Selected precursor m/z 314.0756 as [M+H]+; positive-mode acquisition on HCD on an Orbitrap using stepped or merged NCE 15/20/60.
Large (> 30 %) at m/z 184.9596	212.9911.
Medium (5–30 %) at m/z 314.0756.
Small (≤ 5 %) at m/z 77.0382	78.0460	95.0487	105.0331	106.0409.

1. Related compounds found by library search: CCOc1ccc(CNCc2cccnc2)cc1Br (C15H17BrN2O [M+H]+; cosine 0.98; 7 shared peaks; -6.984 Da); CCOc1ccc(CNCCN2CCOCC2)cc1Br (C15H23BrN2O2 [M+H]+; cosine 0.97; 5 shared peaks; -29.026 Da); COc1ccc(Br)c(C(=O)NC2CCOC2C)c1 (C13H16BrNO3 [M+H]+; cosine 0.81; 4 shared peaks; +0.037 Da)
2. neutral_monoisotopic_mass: 313.0677
3. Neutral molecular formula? C14H20BrNO2
4. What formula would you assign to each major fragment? 212.9911 C9H10BrO+, 184.9596 C7H6BrO+
5. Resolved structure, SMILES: CCOc1ccc(CNCC2CCCO2)cc1Br
